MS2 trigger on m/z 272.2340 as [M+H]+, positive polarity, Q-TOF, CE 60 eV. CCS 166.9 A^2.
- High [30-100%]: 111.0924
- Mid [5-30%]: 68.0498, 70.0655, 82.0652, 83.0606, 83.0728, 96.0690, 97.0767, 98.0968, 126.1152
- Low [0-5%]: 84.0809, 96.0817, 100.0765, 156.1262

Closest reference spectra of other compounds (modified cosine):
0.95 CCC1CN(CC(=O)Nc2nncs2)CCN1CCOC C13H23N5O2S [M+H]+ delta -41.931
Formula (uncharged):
C14H29N3O2
Propose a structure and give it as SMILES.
CCC1CN(CCC(=O)N(C)C)CCN1CCOC
